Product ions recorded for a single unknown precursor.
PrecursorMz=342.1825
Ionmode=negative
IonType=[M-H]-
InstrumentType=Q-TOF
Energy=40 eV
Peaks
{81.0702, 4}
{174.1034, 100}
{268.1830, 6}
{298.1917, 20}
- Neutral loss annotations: CO2 (carbon dioxide) to 298.1917
- Suggest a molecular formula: C19H25N3O3
- Functional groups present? carboxylic acid, aniline nitrogen, pyrrolidine, pyrimidine
- Any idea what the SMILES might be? O=C(O)C1CN(c2cc(C3CC3)nc(C3CC3)n2)CC1C1CCOC1
